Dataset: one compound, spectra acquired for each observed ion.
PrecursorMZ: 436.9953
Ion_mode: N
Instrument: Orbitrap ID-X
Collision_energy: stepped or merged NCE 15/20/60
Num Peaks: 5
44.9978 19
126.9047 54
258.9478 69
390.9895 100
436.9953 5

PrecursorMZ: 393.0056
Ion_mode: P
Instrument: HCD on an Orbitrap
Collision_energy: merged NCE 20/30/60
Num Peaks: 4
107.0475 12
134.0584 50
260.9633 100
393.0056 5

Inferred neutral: 391.9971 from 436.9953 as [M+HCOO]-, 391.9983 from 393.0056 as [M+H]+
1. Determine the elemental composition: C11H13IN4O4
2. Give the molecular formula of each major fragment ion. from the [M+HCOO]- precursor, 390.9895 C11H12IN4O4-; 126.9047 I-
3. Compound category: Pyrrolopyrimidine nucleosides and nucleotides
4. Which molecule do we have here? 5-Iodotubercidin
5. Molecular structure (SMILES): Nc1ncnc2c1c(I)cn2C1OC(CO)C(O)C1O
